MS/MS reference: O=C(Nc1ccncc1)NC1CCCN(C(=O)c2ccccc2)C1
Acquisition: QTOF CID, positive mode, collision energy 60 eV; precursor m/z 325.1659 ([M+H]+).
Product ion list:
(77.039 m/z, 30) (C6H5+);(78.034 m/z, 5) (C5H4N+);(93.045 m/z, 6) (C5H5N2+);(95.061 m/z, 23) (C5H7N2+);(105.034 m/z, 55) (C7H5O+);(121.040 m/z, 100) (C6H5N2O+)
CCS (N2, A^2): 180.9
